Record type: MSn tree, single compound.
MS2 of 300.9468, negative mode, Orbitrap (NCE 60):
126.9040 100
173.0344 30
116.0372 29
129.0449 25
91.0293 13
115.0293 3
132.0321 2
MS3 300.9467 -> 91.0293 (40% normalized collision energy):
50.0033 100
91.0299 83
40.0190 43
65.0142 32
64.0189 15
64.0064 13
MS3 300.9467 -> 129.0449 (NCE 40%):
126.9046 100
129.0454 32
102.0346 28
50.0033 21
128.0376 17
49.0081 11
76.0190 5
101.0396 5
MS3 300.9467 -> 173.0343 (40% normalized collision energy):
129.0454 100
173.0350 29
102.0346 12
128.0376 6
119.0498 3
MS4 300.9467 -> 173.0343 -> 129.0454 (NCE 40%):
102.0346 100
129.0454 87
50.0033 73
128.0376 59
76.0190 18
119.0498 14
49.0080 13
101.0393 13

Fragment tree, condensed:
C9H6IN2O2- -(CHIO2)-> C8H5N2-
C9H6IN2O2- -(HI)-> C9H5N2O2- -(CO2)-> C8H5N2-
Q: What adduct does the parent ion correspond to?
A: [M-H]-
Q: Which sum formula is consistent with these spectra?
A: C9H7IN2O2
Q: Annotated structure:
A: COC(=O)c1cc2[nH]ncc2cc1I
